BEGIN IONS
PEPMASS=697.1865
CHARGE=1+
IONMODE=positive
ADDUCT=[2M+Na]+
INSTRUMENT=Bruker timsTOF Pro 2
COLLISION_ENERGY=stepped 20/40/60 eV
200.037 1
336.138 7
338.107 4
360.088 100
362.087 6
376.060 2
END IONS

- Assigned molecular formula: C16H19NO5S
- Product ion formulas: 360.088 C16H19NNaO5S+
- Unsaturation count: 8
- Key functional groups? methoxy; sulfonamide; benzene ring; pyrrolidine; furan
- 2D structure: COc1ccc(OC)c(C2CCCN2S(=O)(=O)c2ccco2)c1
